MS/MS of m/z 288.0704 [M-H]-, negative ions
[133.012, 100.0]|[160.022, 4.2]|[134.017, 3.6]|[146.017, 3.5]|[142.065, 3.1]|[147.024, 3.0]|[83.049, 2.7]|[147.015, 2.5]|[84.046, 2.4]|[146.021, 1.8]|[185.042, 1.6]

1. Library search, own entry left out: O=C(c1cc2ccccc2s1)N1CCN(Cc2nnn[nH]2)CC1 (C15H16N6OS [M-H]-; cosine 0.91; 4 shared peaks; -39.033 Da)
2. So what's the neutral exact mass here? 289.0773
3. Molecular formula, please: C15H15NO3S
4. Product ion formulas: 160.022 C9H6NS-; 133.012 C8H5S-
5. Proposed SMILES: CN(Cc1csc2ccccc12)C(=O)C1(C(=O)O)CC1
6. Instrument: Bruker timsTOF Pro 2
7. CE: 60 eV
8. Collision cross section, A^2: 170.4
